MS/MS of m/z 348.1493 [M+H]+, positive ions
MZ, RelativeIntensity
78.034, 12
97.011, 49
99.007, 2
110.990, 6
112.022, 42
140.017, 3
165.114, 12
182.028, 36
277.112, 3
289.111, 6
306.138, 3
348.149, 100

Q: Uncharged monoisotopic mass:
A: 347.1416
Q: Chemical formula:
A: C16H21N5O2S
Q: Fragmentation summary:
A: 182.028 C8H8NO2S+, 112.022 C5H6NS+, 97.011 C5H5S+
Q: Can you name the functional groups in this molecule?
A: amide, thiophene
Q: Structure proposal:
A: CC(=O)NCc1ccc(C(=O)N2CCn3c(nnc3C(C)C)C2)s1
Q: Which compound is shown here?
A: N-({5-[3-(propan-2-yl)-5H,6H,7H,8H-[1,2,4]triazolo[4,3-a]pyrazine-7-carbonyl]thiophen-2-yl}methyl)acetamide
Q: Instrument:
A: Bruker timsTOF Pro 2
Q: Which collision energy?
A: stepped 20/40/60 eV
Q: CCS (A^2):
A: 174.5
